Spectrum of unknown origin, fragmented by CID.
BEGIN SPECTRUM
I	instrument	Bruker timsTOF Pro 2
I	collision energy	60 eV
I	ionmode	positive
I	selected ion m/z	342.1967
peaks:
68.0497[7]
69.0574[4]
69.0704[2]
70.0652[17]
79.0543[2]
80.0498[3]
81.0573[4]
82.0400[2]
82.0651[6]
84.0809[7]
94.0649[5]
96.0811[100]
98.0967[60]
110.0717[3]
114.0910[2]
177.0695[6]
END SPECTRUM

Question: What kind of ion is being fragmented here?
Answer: [M+H]+
Question: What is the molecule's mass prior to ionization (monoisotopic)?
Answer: 341.1885
Question: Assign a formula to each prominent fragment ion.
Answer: 177.0695 C6H13N2O2S+; 98.0967 C6H12N+; 96.0811 C6H10N+; 94.0649 C6H8N+; 84.0809 C5H10N+; 82.0651 C5H8N+; 70.0652 C4H8N+; 68.0497 C4H6N+
Question: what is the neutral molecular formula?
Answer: C15H27N5O2S
Question: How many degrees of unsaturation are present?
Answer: 5
Question: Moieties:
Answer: tertiary amine, sulfonamide, piperidine
Question: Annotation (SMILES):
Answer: CCn1ncnc1CN1CCCC(S(=O)(=O)NC2CCCC2)C1
